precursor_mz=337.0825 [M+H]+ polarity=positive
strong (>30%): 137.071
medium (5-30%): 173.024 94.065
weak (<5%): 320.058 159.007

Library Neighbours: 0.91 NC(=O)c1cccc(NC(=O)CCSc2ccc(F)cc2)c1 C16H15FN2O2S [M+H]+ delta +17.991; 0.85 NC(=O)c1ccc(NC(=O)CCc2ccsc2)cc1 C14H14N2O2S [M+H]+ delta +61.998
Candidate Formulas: C13H15F3N2O3S (-1.0 ppm), C16H14F2N2O2S (+2.4 ppm), C16H9FN6O2 (-5.6 ppm), C22H12N2S (+9.2 ppm); 107 CHNOPSFCl formulas within 10 ppm
Formula: C16H14F2N2O2S
Smiles: NC(=O)c1cccc(NC(=O)CCSc2ccc(F)c(F)c2)c1
Name: 3-{3-[(3,4-difluorophenyl)sulfanyl]propanamido}benzamide
Instrument: Bruker timsTOF Pro 2
Collision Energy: 20 eV
Ccs: 167.7
